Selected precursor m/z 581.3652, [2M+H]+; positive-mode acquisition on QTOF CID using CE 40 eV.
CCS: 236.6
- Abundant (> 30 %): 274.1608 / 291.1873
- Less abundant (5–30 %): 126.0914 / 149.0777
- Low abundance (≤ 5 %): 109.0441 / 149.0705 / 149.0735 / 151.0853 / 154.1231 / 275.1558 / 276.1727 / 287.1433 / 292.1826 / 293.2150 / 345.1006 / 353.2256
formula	C17H23FN2O
groups	lactam; secondary amine; benzene ring; aryl fluoride
smiles	CC1(C)NC(=O)CCC1NC1CC(c2cccc(F)c2)C1
